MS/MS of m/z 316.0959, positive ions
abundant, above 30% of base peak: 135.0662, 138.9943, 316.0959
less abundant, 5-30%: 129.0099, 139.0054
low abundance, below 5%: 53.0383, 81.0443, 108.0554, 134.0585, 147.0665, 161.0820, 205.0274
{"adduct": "[M+H]+", "formula": "C15H14ClN5O", "smiles": "O=C(NCCCc1cnc2ncnn2c1)c1cccc(Cl)c1", "instrument": "Orbitrap ID-X", "collision_energy": "merged NCE 20/45/60"}
